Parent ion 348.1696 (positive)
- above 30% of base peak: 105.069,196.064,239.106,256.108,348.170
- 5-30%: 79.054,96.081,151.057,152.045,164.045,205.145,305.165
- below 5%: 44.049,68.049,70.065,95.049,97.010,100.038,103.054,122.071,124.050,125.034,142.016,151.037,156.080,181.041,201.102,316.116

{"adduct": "[M+H]+", "candidate_formulas": "C11H27F2N5OS2 (-0.5 ppm), C14H18FN9O (+1.4 ppm), C14H26FN5S2 (+2.8 ppm), C21H21N3O2 (-3.0 ppm), C15H26ClN3O4 (+3.3 ppm); 24 CHNOPSFCl formulas within 5 ppm", "formula": "C21H21N3O2", "precursor_ion": "C21H22N3O2+", "smiles": "Cc1ccccc1C1NC(=O)NC2=C1C(=O)N(CCc1ccccc1)C2", "instrument": "Orbitrap ID-X", "collision_energy": "NCE 20/30/60 merged"}
